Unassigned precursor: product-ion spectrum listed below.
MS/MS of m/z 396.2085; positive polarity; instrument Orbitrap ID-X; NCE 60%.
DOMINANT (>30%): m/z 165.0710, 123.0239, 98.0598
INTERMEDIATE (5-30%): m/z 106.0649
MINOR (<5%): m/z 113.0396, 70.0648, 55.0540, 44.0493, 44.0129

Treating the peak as [M+H]+ leaves a neutral of 396.2085 - 1.0073 = 395.2012 Da.
Taking C23H26FN3O2 from the 34 candidates at 5 ppm (+0.8 ppm error, RDBE 12).
Fragment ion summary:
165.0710 C10H10FO+, loss of C13H17N3O
123.0239 C7H4FO+, loss of C16H23N3O
106.0649 C7H8N+, loss of C16H19FN2O2
98.0598 C5H8NO+, loss of C18H19FN2O
55.0540 C4H7+, loss of C19H20FN3O2
Substructure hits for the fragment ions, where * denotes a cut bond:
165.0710 *CCCC(=O)c1ccc(F)cc1
123.0239 *C(=O)c1ccc(F)cc1
106.0649 *CN(*)c1ccccc1
Compound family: Organooxygen compounds / Carbonyl compounds
Everything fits spiperone, C23H26FN3O2, SMILES O=C(CCCN1CCC2(CC1)C(=O)NCN2c1ccccc1)c1ccc(F)cc1.
